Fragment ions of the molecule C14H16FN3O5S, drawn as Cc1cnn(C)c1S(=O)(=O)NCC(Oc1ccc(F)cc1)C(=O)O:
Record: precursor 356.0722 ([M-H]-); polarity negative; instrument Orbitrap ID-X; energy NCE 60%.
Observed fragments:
# dominant, > 30 %
77.965 [NO2S-]; 174.034 [C5H8N3O2S-]
# intermediate, 5–30 %
79.981 [H2NO2S-]
# minor, ≤ 5 %
63.962 [O2S-]; 95.048; 95.061 [C5H7N2-]; 110.072; 111.025 [C6H4FO-]
